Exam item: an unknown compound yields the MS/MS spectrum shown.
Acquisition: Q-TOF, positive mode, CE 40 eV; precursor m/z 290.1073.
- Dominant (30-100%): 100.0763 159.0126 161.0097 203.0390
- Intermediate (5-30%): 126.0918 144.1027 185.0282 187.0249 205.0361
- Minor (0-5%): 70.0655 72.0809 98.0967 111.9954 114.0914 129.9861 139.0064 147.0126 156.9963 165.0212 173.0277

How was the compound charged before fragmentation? [M+H]+
Neutral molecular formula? C12H17ClFN3O2
Can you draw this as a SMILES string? OC(CNc1ncc(Cl)cc1F)CN1CCOCC1
